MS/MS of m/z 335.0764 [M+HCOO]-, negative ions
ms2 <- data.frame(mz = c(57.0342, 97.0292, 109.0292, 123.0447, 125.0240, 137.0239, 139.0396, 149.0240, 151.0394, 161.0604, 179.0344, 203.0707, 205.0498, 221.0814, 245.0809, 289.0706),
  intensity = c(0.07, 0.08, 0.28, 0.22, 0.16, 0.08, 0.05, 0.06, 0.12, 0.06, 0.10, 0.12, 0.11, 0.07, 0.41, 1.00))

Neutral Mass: 290.0790
Formula: C15H14O6
Fragments: 289.0706 C15H13O6-; 245.0809 C14H13O4-; 109.0292 C6H5O2-
Rdbe: 9
Np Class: Shikimates and Phenylpropanoids / Flavonoids / Flavan-3-ols
Name: (+)-catechin
Smiles: Oc1cc(O)c2c(c1)OC(c1ccc(O)c(O)c1)C(O)C2
Instrument: Orbitrap ID-X, MSn scans merged into one pseudo-MS2
Collision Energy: stepped or merged NCE 15/20/40/60
